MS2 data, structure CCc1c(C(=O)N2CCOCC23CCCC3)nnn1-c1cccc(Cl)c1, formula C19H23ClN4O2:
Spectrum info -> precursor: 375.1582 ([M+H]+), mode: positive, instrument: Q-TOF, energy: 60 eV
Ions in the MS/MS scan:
[206.0375,217], [191.0135,134], [179.0394,140], [178.0423,426], [166.0422,738], [163.0189,356], [143.0733,1000], [142.0655,108], [138.0107,212], [130.0652,298], [128.0496,115], [117.0589,151] (C8H7N+), [115.0544,144], [110.9999,814] (C6H4Cl+), [81.0702,294] (C6H9+), [79.0545,266] (C6H7+)
Ion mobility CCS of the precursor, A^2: 190.8
